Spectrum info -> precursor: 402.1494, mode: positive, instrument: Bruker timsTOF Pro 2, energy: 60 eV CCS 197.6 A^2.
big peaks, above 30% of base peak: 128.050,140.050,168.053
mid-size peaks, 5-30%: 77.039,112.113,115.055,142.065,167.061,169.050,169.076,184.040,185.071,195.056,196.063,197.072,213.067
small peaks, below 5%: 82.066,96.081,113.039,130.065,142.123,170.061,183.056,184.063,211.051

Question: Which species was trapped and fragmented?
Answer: [M+H]+
Question: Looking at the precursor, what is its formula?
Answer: C20H24N3O4S+
Question: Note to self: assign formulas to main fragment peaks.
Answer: 197.072 C12H9N2O+; 195.056 C12H7N2O+; 169.076 C11H9N2+; 167.061 C11H7N2+; 112.113 C7H14N+; 96.081 C6H10N+; 82.066 C5H8N+; 77.039 C6H5+
Question: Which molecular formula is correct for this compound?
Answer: C20H23N3O4S
Question: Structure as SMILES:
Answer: CCCC1(CO)CCN(S(=O)(=O)c2cnc3onc(-c4ccccc4)c3c2)C1
